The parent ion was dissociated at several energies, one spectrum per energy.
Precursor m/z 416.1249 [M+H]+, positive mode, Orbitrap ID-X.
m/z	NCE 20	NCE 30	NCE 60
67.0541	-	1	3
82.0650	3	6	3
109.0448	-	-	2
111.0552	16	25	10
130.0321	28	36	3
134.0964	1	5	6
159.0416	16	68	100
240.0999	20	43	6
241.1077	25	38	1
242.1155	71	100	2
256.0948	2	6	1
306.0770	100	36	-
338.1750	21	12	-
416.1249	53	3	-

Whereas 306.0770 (C13H15F3NO2S+) is the most intense fragment under gentle conditions, 159.0416 (C8H6F3+) prevails under harsh ones.
Major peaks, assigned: 306.0770 C13H15F3NO2S+; 159.0416 C8H6F3+; 130.0321 C5H8NOS+; 111.0552 C5H7N2O+
Which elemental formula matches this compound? C18H20F3N3O3S
Proposed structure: Cc1ccc(OCC2CCN(S(=O)(=O)Cc3cccc(C(F)(F)F)c3)C2)nn1
